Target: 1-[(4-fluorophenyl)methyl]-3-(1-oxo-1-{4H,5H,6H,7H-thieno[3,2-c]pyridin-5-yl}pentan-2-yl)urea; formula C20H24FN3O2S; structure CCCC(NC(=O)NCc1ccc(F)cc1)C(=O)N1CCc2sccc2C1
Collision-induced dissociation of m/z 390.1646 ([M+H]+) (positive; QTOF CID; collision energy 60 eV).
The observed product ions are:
30-100%: 72.081 [C4H10N+],111.026 [C6H7S+],140.053 [C7H10NS+],123.026 [C7H7S+],109.045 [C7H6F+]
5-30%: 148.021 [C8H6NS+],79.054 [C6H7+],166.034
0-5%: 142.051,148.025,138.039,77.039
Collision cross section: 194.7
